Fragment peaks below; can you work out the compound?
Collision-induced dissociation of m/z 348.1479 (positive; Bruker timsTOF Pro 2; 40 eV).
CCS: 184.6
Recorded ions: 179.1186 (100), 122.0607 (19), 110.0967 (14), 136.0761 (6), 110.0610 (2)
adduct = [M+H]+
formula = C18H22ClN3O2
groups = amide, tertiary amine, benzene ring, piperidine, aryl chloride
smiles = Cc1c(Cl)cccc1NC(=O)C(C)N1CCC(c2ncco2)CC1
